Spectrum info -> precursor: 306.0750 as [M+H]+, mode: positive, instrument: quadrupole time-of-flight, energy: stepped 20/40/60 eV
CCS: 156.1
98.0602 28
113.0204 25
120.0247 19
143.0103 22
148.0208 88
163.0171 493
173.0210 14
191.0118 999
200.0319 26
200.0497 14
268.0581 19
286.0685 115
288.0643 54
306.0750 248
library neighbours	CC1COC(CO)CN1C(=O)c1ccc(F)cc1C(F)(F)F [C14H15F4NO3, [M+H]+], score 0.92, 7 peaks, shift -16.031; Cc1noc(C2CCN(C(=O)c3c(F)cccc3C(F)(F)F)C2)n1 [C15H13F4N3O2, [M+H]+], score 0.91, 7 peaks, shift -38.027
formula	C13H11F4NO3
groups	carboxylic acid; amide; benzene ring; pyrrolidine; trifluoromethyl; aryl fluoride
smiles	O=C(O)C1CCN(C(=O)c2ccc(F)cc2C(F)(F)F)C1
name	1-[4-fluoro-2-(trifluoromethyl)benzoyl]pyrrolidine-3-carboxylic acid
